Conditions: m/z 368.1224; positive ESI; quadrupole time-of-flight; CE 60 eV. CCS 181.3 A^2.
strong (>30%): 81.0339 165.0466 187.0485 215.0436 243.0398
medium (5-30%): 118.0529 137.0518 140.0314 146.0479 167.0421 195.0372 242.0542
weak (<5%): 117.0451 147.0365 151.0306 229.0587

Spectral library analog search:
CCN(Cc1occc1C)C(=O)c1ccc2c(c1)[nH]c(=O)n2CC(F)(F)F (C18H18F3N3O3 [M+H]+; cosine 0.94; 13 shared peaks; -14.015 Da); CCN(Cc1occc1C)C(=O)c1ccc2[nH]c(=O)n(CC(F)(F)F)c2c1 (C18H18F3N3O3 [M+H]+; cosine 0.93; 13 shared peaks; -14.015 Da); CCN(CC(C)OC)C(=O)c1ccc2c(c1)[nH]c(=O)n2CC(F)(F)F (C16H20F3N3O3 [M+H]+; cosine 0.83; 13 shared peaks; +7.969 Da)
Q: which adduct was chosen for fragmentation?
[M+H]+
Monoisotopic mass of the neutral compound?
367.1144
Write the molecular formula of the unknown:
C17H16F3N3O3
For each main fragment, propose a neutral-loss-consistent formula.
242.0542 C10H7F3N3O+, 215.0436 C9H6F3N2O+, 187.0485 C8H6F3N2+, 146.0479 C8H6N2O+, 118.0529 C7H6N2+, 81.0339 C5H5O+
Which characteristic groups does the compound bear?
amide, benzene ring, furan, imidazole, trifluoromethyl
Any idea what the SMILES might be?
c12cc(C(=O)N(CC)Cc3ccoc3)ccc1[nH]c(=O)n2CC(F)(F)F
Can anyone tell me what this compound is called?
N-ethyl-N-[(furan-3-yl)methyl]-2-oxo-3-(2,2,2-trifluoroethyl)-2,3-dihydro-1H-1,3-benzodiazole-5-carboxamide
